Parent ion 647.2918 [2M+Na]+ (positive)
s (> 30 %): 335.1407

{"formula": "C15H24N2O3S", "instrument": "Bruker timsTOF Pro 2", "collision_energy": "20 eV", "ccs": "258.4"}
